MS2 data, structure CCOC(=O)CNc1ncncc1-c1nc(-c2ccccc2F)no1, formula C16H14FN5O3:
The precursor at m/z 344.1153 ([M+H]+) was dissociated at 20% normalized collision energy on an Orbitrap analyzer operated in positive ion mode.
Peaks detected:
strong (>30%): 344.1144 [C16H15FN5O3+] 180.0765 [C8H10N3O2+]
medium (5-30%): 316.0836 [C14H11FN5O3+] 208.0715
weak (<5%): 270.0783 [C13H9FN5O+] 152.0451 [C6H6N3O2+]
